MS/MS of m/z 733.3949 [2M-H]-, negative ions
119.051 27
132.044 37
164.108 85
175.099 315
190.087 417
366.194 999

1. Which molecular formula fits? C20H25N5O2
2. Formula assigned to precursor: C40H49N10O4-
3. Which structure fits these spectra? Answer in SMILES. CC(CCc1ccc(O)cc1)NC(=O)Nc1cnc2c(cnn2C(C)C)c1
4. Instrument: Bruker timsTOF Pro 2
5. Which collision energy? stepped 20/40/60 eV
6. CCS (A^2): 273.3
